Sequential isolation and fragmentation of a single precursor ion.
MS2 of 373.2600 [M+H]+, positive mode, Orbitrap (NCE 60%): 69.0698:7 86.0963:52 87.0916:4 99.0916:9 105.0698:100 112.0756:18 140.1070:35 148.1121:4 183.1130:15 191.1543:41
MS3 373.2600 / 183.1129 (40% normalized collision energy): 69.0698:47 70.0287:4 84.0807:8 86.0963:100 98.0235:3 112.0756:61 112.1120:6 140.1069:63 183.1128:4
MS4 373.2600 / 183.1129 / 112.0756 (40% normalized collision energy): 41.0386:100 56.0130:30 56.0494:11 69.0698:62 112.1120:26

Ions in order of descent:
C21H33N4O2+, minus C12H18N2 gives C9H15N2O2+, minus C3H5NO gives C6H10NO+
FORMULA: C21H32N4O2
SMILES: O=C(CCNC(=O)N1CCN(CCc2ccccc2)CC1)N1CCCCC1
